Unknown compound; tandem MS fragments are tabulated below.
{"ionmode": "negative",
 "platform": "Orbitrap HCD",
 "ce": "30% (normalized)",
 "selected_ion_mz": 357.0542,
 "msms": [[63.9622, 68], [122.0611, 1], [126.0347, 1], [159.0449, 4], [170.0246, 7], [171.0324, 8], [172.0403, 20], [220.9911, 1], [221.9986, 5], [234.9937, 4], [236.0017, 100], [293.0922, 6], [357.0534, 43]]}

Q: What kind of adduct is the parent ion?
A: [M-H]-
Q: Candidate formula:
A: C17H14N2O5S
Q: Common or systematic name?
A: Calmagite
Q: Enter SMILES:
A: Cc1ccc(O)c(N=Nc2c(O)cc(S(=O)(=O)O)c3ccccc23)c1
